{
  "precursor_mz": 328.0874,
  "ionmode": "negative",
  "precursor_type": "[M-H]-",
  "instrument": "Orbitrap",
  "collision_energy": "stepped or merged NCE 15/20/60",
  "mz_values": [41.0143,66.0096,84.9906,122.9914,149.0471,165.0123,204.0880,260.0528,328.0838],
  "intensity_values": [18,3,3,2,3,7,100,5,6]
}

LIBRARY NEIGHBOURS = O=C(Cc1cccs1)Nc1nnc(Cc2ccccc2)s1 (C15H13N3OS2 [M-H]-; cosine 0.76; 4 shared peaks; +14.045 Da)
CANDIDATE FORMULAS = C15H15N5O2S (+0.1 ppm), C11H20FNO7S (+0.7 ppm), C12H19ClF3N3S (+2.0 ppm); 31 CHNOPSFCl formulas within 5 ppm
FORMULA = C15H15N5O2S
FRAGMENTS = 149.0471 C6H5N4O-
GROUPS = amide; thiophene; pyrimidine
SMILES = N1(C(=O)Cc2ccsc2)CC(Oc2cc(C)nc3ncnn23)C1
